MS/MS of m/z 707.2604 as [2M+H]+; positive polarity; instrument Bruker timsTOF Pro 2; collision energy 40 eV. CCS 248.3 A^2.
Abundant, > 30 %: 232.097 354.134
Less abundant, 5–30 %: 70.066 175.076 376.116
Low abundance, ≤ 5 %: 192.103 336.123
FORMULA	C20H19NO5
SMILES	O=C(O)c1cccc(CC(=O)N2CCCC2c2ccc3c(c2)OCO3)c1
